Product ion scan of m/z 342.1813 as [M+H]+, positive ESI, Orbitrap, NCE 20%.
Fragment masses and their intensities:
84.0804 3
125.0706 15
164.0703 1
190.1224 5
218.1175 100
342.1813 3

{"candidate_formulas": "C19H23N3O3 (+0.2 ppm), C9H21F2N9O3 (+1.4 ppm), C16H30ClF2NS (-4.5 ppm); 20 CHNOPSFCl formulas within 5 ppm", "formula": "C19H23N3O3", "smiles": "O=C(COc1ccccc1)N1CCCC(Oc2cc(C)nc(C)n2)C1"}
